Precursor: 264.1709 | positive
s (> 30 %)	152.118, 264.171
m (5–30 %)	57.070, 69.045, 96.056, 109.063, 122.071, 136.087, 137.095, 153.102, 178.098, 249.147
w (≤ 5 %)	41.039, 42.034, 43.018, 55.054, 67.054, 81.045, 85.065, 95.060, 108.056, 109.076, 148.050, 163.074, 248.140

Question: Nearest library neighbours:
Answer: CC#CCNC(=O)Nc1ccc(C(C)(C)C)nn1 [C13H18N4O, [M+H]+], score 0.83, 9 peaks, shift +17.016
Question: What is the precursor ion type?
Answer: [M+H]+
Question: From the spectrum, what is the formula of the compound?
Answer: C14H21N3O2
Question: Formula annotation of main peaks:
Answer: 178.098 C9H12N3O+, 152.118 C8H14N3+, 137.095 C7H11N3+, 136.087 C7H10N3+, 57.070 C4H9+
Question: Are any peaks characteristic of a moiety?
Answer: 57.070 = butyl cation
Question: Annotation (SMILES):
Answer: CC(C)(C)c1ncc(NC(=O)C2CCOCC2)cn1
Question: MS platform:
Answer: Orbitrap ID-X, MSn scans merged into one pseudo-MS2
Question: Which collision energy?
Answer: stepped or merged NCE 20/40/45/60
